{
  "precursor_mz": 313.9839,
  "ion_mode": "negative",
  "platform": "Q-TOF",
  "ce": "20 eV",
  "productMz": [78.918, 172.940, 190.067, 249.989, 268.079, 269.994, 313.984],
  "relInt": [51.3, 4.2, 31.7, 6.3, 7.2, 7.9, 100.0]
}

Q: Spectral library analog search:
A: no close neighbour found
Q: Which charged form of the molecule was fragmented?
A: [M-H]-
Q: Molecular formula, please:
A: C12H11BrFNO3
Q: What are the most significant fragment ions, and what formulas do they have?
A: 269.994 C11H10BrFNO-, 190.067 C11H9FNO-, 172.940 C6H3BrF-, 78.918 Br-
Q: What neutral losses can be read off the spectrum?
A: CO2 (carbon dioxide) to 269.994
Q: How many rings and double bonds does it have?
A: 7
Q: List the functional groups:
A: carboxylic acid; amide; benzene ring; pyrrolidine; aryl fluoride; aryl bromide
Q: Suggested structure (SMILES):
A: O=C(O)C1CCCN1C(=O)c1cc(F)cc(Br)c1
